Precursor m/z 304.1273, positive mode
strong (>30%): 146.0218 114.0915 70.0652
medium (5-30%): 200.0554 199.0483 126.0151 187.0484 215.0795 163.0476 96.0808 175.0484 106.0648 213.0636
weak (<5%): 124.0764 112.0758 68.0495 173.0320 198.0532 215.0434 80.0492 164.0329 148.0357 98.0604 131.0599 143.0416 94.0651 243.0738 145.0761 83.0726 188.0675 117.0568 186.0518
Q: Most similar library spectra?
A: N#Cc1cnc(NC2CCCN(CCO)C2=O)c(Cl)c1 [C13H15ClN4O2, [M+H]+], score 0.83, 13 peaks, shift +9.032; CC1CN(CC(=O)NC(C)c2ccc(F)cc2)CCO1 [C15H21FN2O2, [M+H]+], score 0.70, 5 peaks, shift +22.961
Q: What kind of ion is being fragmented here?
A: [M+H]+
Q: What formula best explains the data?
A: C13H16F3N3O2
Q: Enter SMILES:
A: C(O)CN1CCCC(Nc2ccc(C(F)(F)F)cn2)C1=O
Q: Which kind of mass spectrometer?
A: Bruker timsTOF Pro 2
Q: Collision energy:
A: 60 eV
Q: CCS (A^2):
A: 164.9
